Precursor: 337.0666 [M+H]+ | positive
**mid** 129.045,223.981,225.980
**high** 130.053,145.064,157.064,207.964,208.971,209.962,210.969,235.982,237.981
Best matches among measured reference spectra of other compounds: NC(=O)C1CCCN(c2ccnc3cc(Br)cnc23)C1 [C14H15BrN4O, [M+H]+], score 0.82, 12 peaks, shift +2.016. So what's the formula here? C14H17BrN4O. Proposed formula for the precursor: C14H18BrN4O+. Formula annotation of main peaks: 235.982 C9H7BrN3+; 223.981 C8H7BrN3+; 208.971 C8H6BrN2+; 207.964 C8H5BrN2+; 130.053 C8H6N2+; 129.045 C8H5N2+. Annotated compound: 3-[(7-bromo-1,5-naphthyridin-4-yl)amino]-N,2,2-trimethylpropanamide. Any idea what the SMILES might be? Brc1cnc2c(NCC(C)(C)C(=O)NC)ccnc2c1. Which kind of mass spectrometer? Bruker timsTOF Pro 2. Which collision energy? 60 eV. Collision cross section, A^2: 171.8.
